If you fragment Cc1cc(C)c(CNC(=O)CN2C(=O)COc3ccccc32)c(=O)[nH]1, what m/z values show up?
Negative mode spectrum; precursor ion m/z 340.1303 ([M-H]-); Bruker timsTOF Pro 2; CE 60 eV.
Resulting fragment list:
peak_list = [(120.0446, 1000, "C7H6NO-"), (118.0293, 509, "C7H4NO-"), (122.0612, 253, "C7H8NO-"), (148.0388, 175), (144.0449, 143, "C9H6NO-"), (133.0416, 79, "C7H5N2O-"), (134.0620, 62, "C8H8NO-"), (117.0451, 59, "C7H5N2-"), (187.0511, 51, "C10H7N2O2-"), (134.0586, 44), (148.0532, 31)]
